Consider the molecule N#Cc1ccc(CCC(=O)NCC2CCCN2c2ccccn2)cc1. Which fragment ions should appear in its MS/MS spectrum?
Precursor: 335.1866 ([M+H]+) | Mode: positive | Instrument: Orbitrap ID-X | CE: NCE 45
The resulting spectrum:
mz,Rel. Int.,Ion
67.0543,0.09,C5H7+
84.0809,0.10,C5H10N+
95.0605,0.04,C5H7N2+
107.0605,1.00,C6H7N2+
130.0654,0.06,C9H8N+
133.0763,0.07,C8H9N2+
161.1076,0.98,C10H13N2+
178.1344,0.02,C10H16N3+
335.1872,0.06,C20H23N4O+
